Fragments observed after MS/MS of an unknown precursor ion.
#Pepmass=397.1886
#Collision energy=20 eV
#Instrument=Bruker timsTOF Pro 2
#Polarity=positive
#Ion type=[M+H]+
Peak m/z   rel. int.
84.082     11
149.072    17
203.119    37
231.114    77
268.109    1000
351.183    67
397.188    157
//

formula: C21H24N4O4
smiles: O=C(Nc1cccc(C(=O)N2CCCCC2C(=O)O)c1)c1n[nH]c2c1CCCC2
